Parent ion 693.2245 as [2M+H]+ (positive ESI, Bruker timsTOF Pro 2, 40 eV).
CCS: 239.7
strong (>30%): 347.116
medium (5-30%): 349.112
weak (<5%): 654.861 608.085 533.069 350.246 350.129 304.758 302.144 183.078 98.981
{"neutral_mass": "346.1084", "formula": "C18H19ClN2O3", "fragments": "347.116 C18H20ClN2O3+", "groups": "amide, methoxy, benzene ring, pyridine, pyrrolidine, aryl chloride", "smiles": "COc1cc(C)cnc1C(=O)N1CCC(Oc2ccccc2Cl)C1"}
